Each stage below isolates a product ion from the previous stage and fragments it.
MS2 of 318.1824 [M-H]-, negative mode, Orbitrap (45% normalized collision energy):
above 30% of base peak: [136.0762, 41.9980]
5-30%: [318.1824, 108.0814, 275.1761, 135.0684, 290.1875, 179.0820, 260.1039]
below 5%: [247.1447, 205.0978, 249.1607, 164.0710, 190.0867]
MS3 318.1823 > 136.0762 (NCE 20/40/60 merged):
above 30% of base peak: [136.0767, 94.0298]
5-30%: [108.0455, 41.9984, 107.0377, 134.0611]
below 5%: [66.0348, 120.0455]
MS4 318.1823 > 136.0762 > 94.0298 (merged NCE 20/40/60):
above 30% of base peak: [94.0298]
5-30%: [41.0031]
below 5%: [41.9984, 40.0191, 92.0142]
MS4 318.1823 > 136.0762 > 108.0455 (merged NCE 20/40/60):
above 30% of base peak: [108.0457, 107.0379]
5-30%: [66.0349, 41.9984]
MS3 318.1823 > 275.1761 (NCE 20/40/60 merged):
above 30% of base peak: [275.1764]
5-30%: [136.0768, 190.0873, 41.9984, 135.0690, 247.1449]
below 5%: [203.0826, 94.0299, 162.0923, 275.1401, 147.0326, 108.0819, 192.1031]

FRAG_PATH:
C17H24N3O3- -(C9H14N2O2)-> C8H10NO- -(C3H6)-> C5H4NO-
C17H24N3O3- -(C9H14N2O2)-> C8H10NO- -(C2H4)-> C6H6NO-
C17H24N3O3- -(CHNO)-> C16H23N2O2-
Formula	C17H25N3O3
Smiles	CC(C)CC1C(=O)NCCN1C(=O)c1cc(C(C)C)[nH]c(=O)c1
